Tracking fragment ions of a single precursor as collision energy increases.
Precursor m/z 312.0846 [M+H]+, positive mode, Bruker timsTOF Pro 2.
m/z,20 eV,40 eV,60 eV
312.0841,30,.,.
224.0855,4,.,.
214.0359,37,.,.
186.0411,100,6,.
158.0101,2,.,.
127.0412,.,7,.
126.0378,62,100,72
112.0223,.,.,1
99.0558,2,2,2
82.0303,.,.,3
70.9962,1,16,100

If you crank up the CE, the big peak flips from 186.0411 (C8H12NS2+) to 70.9962 (C3H3S+).
Q: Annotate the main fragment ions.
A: 214.0359 C9H12NOS2+; 186.0411 C8H12NS2+; 126.0378 C6H8NS+; 70.9962 C3H3S+
Q: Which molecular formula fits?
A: C13H17N3O2S2
Q: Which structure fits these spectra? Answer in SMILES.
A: CCc1nc(CSC(C)C(=O)Nc2cc(C)no2)cs1
